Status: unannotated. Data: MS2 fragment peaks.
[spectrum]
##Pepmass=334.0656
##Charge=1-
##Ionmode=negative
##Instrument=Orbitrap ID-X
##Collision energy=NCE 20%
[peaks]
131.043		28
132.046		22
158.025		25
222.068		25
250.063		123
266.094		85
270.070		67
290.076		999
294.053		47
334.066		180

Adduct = [M-H]-
Fragments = 294.053 C15H8N3O4-; 290.076 C14H10F2N3O2-
Formula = C15H11F2N3O4
Rdbe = 11
Smiles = C(F)(F)c1c(C(=O)Nc2ccc3oc(C(=O)O)cc3c2)cnn1C
